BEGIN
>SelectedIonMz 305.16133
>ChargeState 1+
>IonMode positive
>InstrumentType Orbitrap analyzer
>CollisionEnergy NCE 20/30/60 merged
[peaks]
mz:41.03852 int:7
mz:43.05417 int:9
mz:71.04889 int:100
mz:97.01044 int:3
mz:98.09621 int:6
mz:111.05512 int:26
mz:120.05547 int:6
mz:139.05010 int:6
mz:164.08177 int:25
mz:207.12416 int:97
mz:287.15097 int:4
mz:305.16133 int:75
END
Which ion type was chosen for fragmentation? [M+H]+
State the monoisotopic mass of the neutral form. 304.1535
Formulas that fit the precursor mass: C7H22ClFN8O2 (+0.7 ppm), C10H23F3N4OS (-1.4 ppm), C15H20N4O3 (+1.7 ppm), C12H21FN4O4 (-2.1 ppm); 11 CHNOPSFCl formulas within 5 ppm
Which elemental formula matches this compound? C15H20N4O3
Fragment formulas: 207.12416 C10H15N4O+, 111.05512 C5H7N2O+, 71.04889 C4H7O+
What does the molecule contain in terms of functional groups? amide, piperazine
Identify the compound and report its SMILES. c1(C)cncc(C(=O)N2CCN(C(=O)C3CCCO3)CC2)n1
